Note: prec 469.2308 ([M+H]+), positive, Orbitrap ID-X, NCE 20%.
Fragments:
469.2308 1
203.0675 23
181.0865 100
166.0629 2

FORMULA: C27H30F2N2O3
FRAGMENTS: 203.0675 C13H9F2+, 181.0865 C10H13O3+
CLASS: Diphenylmethanes
SMILES: COc1ccc(CN2CCN(C(c3ccc(F)cc3)c3ccc(F)cc3)CC2)c(OC)c1OC
NAME: lomerizine
